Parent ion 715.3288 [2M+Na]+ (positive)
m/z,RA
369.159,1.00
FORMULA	C19H23FN2O3
PRECURSOR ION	C38H46F2N4NaO6+
RDBE	9
INSTRUMENT	Bruker timsTOF Pro 2
COLLISION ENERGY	40 eV
CCS	260.9
